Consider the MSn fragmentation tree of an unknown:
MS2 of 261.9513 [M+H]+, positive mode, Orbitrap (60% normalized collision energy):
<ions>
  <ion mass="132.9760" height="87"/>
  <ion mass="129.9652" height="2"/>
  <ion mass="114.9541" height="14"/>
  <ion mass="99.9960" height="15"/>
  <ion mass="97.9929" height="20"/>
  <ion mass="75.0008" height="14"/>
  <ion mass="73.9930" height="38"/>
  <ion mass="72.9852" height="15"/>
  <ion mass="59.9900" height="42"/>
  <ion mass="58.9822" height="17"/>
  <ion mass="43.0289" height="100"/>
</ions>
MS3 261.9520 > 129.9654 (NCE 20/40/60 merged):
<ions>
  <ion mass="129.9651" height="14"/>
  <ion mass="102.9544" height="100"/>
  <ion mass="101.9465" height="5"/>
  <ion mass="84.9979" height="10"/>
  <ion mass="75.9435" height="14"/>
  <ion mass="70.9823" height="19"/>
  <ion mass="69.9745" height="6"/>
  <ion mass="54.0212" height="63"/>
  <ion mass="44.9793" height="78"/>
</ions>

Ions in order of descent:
C5H4N5O2S3+ -(C2H2N3O2S)-> C3H2N2S2+
formula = C5H3N5O2S3
class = Thioethers / Aryl thioethers
smiles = Nc1nnc(Sc2ncc([N+](=O)[O-])s2)s1
